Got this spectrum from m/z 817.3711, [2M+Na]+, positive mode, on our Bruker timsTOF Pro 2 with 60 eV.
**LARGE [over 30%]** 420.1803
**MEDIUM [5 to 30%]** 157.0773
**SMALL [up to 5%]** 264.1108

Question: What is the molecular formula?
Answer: C24H23N5O
Question: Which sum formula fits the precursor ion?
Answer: C48H46N10NaO2+
Question: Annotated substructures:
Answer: amide; benzene ring; pyrazole
Question: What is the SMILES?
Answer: c1(-n2nc(C3CC3)cc2C(=O)N(C)Cc2cnn(-c3ccccc3)c2)ccccc1
